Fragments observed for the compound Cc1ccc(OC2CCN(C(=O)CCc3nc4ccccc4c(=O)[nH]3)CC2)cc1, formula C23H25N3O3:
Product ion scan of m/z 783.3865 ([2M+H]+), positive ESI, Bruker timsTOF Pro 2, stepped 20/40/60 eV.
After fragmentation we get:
84.081 | 7 C5H10N+
192.139 | 50 C12H18NO+
193.137 | 2
201.066 | 65 C11H9N2O2+
392.197 | 100 C23H26N3O3+
